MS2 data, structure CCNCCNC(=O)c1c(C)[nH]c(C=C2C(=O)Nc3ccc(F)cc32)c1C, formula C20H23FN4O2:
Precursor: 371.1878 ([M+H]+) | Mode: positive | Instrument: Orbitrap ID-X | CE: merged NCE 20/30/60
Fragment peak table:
[
1) 371.1891 | 4
2) 326.1305 | 13
3) 283.0884 | 100
4) 255.0934 | 17
5) 240.0701 | 5
6) 238.0668 | 28
7) 237.0827 | 5
8) 228.0826 | 3
9) 227.0986 | 7
10) 214.0668 | 11
11) 210.0720 | 7
12) 200.0874 | 3
13) 189.0463 | 8
14) 186.0718 | 2
15) 89.1071 | 14
16) 72.0806 | 8
]
